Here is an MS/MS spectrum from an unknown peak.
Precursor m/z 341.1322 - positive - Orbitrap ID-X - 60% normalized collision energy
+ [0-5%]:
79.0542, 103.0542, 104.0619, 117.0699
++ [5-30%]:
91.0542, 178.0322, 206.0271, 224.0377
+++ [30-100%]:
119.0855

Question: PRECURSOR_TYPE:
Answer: [M+H]+
Question: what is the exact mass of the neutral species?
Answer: 340.1245
Question: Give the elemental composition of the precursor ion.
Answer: C19H21N2O2S+
Question: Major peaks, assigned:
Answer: 206.0271 C10H8NO2S+, 178.0322 C9H8NOS+, 119.0855 C9H11+, 91.0542 C7H7+
Question: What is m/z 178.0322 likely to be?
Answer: C9H8NOS+
Question: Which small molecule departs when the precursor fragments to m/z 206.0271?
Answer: C9H13N
Question: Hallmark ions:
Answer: 91.0542 = benzyl/tropylium
Question: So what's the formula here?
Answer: C19H20N2O2S
Question: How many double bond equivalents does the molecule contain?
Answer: 11
Question: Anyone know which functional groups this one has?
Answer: amide; benzene ring; pyridine; thiophene
Question: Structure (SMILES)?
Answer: Cc1ccc(C)c(CNC(=O)c2c(C)sc3ccn(C)c(=O)c23)c1
Question: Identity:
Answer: N-[(2,5-DIMETHYLPHENYL)METHYL]-2,5-DIMETHYL-4-OXO-4H,5H-THIENO[3,2-C]PYRIDINE-3-CARBOXAMIDE
